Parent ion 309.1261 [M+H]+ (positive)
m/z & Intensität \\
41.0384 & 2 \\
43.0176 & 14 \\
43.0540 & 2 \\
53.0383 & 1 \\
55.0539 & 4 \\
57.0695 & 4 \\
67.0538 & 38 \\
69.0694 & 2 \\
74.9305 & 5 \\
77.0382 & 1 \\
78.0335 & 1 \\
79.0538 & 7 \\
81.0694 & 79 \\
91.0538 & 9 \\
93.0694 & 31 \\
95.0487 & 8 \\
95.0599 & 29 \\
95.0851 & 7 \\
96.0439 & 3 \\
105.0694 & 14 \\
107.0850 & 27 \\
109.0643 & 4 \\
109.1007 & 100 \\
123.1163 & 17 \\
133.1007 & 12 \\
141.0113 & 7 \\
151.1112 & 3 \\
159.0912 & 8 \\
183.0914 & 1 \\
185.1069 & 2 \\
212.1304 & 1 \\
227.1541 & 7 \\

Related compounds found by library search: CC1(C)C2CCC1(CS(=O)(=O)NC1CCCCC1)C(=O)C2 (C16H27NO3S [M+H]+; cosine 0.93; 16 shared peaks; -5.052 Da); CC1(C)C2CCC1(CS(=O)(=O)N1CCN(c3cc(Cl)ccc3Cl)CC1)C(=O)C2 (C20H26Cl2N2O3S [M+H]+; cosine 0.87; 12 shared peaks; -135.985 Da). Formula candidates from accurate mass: C13H22F2N2S2 (-1.4 ppm), C15H20N2O3S (-2.1 ppm), C9H19F3N2O6 (-2.3 ppm); 20 CHNOPSFCl formulas within 5 ppm. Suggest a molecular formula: C15H20N2O3S. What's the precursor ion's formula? C15H21N2O3S+. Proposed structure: CC1(C)C2CCC1(CS(=O)(=O)Nc1ccccn1)C(=O)C2. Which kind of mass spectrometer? Orbitrap ID-X. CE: NCE 60.
